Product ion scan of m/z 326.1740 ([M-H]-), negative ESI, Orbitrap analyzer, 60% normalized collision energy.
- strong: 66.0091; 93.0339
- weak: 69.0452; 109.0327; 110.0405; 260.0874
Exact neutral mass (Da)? 327.1808
Candidate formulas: C13H30FN3OS2 (-0.5 ppm), C13H30NO6P (+0.6 ppm), C16H21N7O (+1.6 ppm), C13H22FN7O2 (-1.9 ppm), C12H26FN3O6 (+2.2 ppm); 15 CHNOPSFCl formulas within 5 ppm
Determine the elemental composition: C16H21N7O
Fragment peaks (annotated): 93.0339 C6H5O-
RDBE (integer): 10
Suggested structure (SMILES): c1cccc(OCCN(C#N)c2nc(NCC)nc(NCC)n2)c1
What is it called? 4,6-bis(ethylamino)-1,3,5-triazin-2-yl(2-phenoxyethyl)cyanamide
